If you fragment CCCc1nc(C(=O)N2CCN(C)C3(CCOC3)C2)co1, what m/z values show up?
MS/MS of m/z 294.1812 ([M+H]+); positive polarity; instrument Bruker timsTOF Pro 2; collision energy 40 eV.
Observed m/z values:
ion 195.113: 100 [C10H15N2O2+]
ion 138.055: 64 [C7H8NO2+]
ion 83.050: 50 [C5H7O+]
ion 167.118: 29 [C9H15N2O+]
ion 125.072: 19 [C6H9N2O+]
ion 181.098: 17 [C9H13N2O2+]
ion 110.060: 16 [C6H8NO+]
ion 151.087: 14 [C8H11N2O+]
ion 137.071: 11 [C7H9N2O+]
ion 263.139: 8 [C14H19N2O3+]
ion 124.076: 8 [C7H10NO+]
ion 82.066: 4 [C5H8N+]
ion 166.075: 2 [C8H10N2O2+]
ion 251.140: 2 [C13H19N2O3+]
ion 156.066: 2
ion 86.060: 2 [C4H8NO+]
